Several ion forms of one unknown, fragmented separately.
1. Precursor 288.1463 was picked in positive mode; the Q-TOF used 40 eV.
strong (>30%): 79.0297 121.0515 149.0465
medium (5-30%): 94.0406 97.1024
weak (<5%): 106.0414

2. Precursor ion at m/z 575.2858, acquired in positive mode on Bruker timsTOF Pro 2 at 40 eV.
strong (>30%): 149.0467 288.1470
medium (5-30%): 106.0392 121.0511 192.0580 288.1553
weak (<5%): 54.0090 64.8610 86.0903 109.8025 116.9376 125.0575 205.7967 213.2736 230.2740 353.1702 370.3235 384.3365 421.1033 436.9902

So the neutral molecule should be 287.1390 from 288.1463 as [M+H]+, 287.1393 from 575.2858 as [2M+H]+.
1. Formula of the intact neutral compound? C14H17N5O2
2. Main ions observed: from the [M+H]+ precursor, 149.0465 C6H5N4O+, 121.0515 C5H5N4+, 106.0414 C5H4N3+, 97.1024 C7H13+, 79.0297 C4H3N2+
3. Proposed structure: CC1(CNC(=O)c2nc(-c3cnccn3)no2)CCCC1
